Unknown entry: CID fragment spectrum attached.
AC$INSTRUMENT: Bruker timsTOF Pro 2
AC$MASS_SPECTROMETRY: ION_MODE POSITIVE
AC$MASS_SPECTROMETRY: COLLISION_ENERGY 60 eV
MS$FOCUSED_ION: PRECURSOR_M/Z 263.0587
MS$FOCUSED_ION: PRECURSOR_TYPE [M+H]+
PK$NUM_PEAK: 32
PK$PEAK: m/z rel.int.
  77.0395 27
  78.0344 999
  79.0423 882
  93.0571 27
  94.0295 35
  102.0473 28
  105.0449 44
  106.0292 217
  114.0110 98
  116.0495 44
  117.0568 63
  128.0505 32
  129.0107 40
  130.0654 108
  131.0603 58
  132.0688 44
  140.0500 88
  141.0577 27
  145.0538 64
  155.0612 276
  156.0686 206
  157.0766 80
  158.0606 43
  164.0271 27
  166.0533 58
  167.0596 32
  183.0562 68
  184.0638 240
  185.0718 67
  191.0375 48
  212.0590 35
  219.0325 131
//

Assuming [M+H]+, what neutral mass results? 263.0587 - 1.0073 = 262.0514 Da.
38 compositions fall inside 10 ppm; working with C13H11ClN2O2 (+2.0 ppm; RDBE 9).
Explaining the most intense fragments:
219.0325 C11H8ClN2O+, loss of C2H4O
184.0638 C11H8N2O+, loss of C2H4ClO
106.0292 C6H4NO+, loss of C7H8ClNO
79.0423 C5H5N+, loss of C8H7ClNO2
78.0344 C5H4N+, loss of C8H8ClNO2
Q: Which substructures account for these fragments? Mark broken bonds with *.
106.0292 *C(=O)c1cccnc1
79.0423 *c1cccnc1
78.0344 *c1cccnc1
All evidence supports C13H11ClN2O2 with the connectivity Clc1ccc(NC(=O)c2cccnc2)cc1OC.
